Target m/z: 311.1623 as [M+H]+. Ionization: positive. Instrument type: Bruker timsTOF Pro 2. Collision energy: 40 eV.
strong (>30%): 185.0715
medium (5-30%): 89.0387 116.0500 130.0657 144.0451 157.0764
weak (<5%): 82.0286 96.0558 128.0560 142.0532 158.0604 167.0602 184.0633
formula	C16H18N6O
fragments	185.0715 C11H9N2O+; 157.0764 C10H9N2+; 142.0532 C9H6N2+
groups	amide; benzene ring; pyrazole
smiles	n1cnn(C)c1CN(C)C(=O)c1cc(C)n(-c2ccccc2)n1
name	N,5-dimethyl-N-[(1-methyl-1H-1,2,4-triazol-5-yl)methyl]-1-phenyl-1H-pyrazole-3-carboxamide
